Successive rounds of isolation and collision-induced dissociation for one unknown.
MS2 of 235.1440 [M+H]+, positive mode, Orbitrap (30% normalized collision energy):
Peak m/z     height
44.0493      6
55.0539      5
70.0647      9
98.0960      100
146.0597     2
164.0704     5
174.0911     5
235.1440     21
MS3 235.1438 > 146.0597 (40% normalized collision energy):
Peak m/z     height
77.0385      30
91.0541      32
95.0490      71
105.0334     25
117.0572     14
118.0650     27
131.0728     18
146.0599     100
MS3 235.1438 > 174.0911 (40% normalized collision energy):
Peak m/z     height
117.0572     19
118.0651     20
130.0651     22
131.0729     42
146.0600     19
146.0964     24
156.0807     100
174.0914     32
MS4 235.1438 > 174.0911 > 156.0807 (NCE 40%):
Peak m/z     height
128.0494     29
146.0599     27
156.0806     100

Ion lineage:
C13H19N2O2+ -(C4H11NO)-> C9H8NO+
C13H19N2O2+ -(C2H7NO)-> C11H12NO+ -(H2O)-> C11H10N+
Formula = C13H18N2O2
Smiles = c1ccc(C(=O)O)c(NC2CCN(C)CC2)c1
